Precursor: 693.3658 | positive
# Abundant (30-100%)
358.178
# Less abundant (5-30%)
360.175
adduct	[2M+Na]+
formula	C14H29N3O4S
precursor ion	C28H58N6NaO8S2+
rdbe	2
instrument	Bruker timsTOF Pro 2
collision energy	stepped 20/40/60 eV
ccs	253.0
